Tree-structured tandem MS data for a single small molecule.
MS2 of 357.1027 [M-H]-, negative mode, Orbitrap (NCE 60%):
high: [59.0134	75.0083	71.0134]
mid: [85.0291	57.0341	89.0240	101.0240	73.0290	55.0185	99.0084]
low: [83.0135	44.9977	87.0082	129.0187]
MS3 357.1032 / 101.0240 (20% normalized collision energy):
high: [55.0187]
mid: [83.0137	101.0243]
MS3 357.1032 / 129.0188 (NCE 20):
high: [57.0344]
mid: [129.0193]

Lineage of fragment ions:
C12H21O12-, minus C8H16O9 gives C4H5O3-
C12H21O12-, minus C7H16O8 gives C5H5O4-
Q: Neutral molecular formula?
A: C12H22O12
Q: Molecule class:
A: Fatty Acyls / Fatty acyl glycosides
Q: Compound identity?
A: Lactobionic acid
Q: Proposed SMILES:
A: O=C(O)C(O)C(O)C(OC1OC(CO)C(O)C(O)C1O)C(O)CO
